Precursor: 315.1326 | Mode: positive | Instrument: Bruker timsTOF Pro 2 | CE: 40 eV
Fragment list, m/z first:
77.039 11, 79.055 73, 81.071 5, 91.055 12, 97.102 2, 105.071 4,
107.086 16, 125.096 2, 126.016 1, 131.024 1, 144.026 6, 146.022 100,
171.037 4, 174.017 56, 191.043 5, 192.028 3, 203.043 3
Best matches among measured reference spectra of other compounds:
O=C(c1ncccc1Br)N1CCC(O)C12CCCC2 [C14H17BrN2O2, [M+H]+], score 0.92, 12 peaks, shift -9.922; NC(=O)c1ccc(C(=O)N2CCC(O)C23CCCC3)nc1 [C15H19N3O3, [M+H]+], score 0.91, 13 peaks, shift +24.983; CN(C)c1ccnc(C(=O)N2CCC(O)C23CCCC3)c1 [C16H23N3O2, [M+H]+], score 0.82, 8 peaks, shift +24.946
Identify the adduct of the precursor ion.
[M+H]+
Formula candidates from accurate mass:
C15H17F3N2O2 (+3.5 ppm), C10H18N8O2S (-6.4 ppm), C20H17F3 (-9.3 ppm), C14H25ClF2OS (-9.4 ppm); 47 CHNOPSFCl formulas within 10 ppm
State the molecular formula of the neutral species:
C15H17F3N2O2
Which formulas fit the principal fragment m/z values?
191.043 C7H6F3N2O+, 174.017 C7H3F3NO+, 146.022 C6H3F3N+
Degree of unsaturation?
7
Functional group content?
amide, alcohol, pyridine, pyrrolidine, trifluoromethyl
Compound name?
1-[3-(trifluoromethyl)pyridine-2-carbonyl]-1-azaspiro[4.4]nonan-4-ol
Proposed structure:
O=C(c1ncccc1C(F)(F)F)N1CCC(O)C12CCCC2
